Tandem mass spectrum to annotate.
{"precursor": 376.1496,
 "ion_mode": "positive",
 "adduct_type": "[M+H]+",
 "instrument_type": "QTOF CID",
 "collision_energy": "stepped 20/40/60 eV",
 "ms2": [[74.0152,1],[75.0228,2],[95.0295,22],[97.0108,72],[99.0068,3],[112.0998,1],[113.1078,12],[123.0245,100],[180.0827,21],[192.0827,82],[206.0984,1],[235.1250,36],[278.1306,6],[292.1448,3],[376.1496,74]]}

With [M+H]+ as the ion type, we get M = 376.1496 - 1.0073 = 375.1423.
Mass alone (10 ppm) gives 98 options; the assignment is C19H22FN3O2S, error +1.7 ppm, RDBE 10.
Consistent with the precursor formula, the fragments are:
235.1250 C13H16FN2O+, loss of C6H7NOS
192.0827 C11H11FNO+, loss of C8H12N2OS
180.0827 C10H11FNO+, loss of C9H12N2OS
123.0245 C7H4FO+, loss of C12H19N3OS
113.1078 C6H13N2+, loss of C13H10FNO2S
97.0108 C5H5S+, loss of C14H18FN3O2
95.0295 C6H4F+, loss of C13H19N3O2S
Q: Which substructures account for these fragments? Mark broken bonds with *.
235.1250 *CN1CCCN(C(=O)c2ccc(F)cc2)CC1
123.0245 *C(=O)c1ccc(F)cc1
113.1078 *CN1CCCN(*)CC1
97.0108 *Cc1cccs1
Everything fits O=C(CN1CCCN(C(=O)c2ccc(F)cc2)CC1)NCc1cccs1, a C19H22FN3O2S molecule.
